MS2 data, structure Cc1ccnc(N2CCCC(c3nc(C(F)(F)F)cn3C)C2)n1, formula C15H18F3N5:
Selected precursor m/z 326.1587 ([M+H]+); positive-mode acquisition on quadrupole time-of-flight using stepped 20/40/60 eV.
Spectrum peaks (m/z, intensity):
93.046 2; 122.072 3; 136.088 4; 157.063 2; 162.103 4; 163.054 5; 176.119 8; 183.074 2; 197.089 4; 201.064 6; 202.072 5; 203.080 6; 217.096 27; 266.141 7; 286.147 10; 306.154 3; 326.161 100
